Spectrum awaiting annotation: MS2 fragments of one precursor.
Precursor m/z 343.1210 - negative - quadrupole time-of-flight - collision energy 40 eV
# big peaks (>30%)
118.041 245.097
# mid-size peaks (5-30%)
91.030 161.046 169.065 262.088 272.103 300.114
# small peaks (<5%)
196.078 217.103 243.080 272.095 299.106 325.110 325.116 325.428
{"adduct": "[M-H]-", "formula": "C20H16N4O2", "name": "N-({4'-hydroxy-[1,1'-biphenyl]-4-yl}methyl)-[1,2,4]triazolo[4,3-a]pyridine-6-carboxamide", "smiles": "O=C(NCc1ccc(-c2ccc(O)cc2)cc1)c1ccc2nncn2c1"}
